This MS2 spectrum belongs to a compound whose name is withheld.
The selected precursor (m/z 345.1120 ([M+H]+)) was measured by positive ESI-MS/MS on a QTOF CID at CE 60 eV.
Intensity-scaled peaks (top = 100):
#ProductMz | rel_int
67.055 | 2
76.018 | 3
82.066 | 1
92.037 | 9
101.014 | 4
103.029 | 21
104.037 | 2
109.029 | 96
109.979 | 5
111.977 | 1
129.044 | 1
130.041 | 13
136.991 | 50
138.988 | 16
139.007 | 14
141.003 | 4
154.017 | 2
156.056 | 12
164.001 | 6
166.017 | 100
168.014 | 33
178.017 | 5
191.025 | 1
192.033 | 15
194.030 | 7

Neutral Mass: 344.1040
Precursor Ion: C17H18ClN4O2+
Fragments: 192.033 C9H7ClN3+; 166.017 C7H5ClN3+; 156.056 C9H6N3+; 139.007 C6H4ClN2+; 136.991 C6H2ClN2+; 130.041 C7H4N3+; 109.029 C6H5O2+; 103.029 C6H3N2+
Formula: C17H17ClN4O2
Rdbe: 11
Groups: amide, aniline nitrogen, nitrile, pyridine, piperidine, furan, aryl chloride
Smiles: Cc1ccc(C(=O)NC2CCN(c3ncc(C#N)cc3Cl)CC2)o1
